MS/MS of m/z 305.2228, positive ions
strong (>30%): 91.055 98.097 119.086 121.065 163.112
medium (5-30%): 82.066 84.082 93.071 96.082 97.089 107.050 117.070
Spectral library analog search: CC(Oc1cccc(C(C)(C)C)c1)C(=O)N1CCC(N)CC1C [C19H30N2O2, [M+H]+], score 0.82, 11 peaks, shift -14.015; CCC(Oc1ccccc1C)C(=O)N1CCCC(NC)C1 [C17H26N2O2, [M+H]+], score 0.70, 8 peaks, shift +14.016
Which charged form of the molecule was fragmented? [M+H]+
Formulas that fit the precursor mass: C11H28N8S (-0.8 ppm), C18H28N2O2 (+1.5 ppm), C15H29FN2O3 (-2.3 ppm), C17H33ClO2 (-4.6 ppm), C15H32N2O2S (-9.6 ppm); 9 CHNOPSFCl formulas within 10 ppm
Which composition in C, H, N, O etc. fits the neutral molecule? C18H28N2O2
What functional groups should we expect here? amide; primary amine; benzene ring; piperidine
Annotated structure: CC(Oc1cccc(C(C)C)c1)C(=O)N1CCC(N)CC1C
Which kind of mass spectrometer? Bruker timsTOF Pro 2
CE: 40 eV
CCS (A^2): 179.2
